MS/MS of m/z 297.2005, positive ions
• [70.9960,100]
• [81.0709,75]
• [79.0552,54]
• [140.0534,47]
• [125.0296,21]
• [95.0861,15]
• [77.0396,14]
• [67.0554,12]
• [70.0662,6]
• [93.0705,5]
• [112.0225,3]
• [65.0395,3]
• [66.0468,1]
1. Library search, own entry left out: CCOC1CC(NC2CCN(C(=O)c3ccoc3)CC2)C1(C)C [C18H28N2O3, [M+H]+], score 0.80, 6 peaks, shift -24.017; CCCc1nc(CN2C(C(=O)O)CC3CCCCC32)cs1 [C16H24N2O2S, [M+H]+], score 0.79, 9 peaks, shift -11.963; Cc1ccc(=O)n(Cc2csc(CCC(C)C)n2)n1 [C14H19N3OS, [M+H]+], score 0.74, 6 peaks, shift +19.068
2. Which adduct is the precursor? [M+H]+
3. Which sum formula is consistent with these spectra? C16H28N2OS
4. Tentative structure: CCCc1nc(CNC(CCO)C2CCCCC2)cs1
5. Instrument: Bruker timsTOF Pro 2
6. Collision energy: 60 eV
7. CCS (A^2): 174.9
